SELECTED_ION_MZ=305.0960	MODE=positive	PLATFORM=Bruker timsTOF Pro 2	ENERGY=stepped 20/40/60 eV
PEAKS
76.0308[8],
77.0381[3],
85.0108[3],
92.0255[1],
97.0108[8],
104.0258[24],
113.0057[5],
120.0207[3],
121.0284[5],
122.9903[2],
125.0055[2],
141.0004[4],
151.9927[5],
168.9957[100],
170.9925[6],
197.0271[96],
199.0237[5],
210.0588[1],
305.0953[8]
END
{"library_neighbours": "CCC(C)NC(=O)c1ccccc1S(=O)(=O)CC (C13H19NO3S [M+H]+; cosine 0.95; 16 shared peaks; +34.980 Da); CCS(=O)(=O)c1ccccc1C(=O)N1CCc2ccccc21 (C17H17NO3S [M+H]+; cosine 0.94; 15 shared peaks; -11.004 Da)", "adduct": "[M+H]+", "candidate_formulas": "C15H16N2O3S (+1.8 ppm), C12H17FN2O4S (-1.9 ppm), C10H11F3N6O2 (-2.7 ppm), C11H16N2O8 (-6.4 ppm); 59 CHNOPSFCl formulas within 10 ppm", "formula": "C15H16N2O3S", "diagnostic_ions": "77.0381 = phenyl", "groups": "amide; sulfone; benzene ring; pyridine", "smiles": "c1ccc(S(=O)(=O)CC)c(C(=O)N(C)c2ccccn2)c1"}
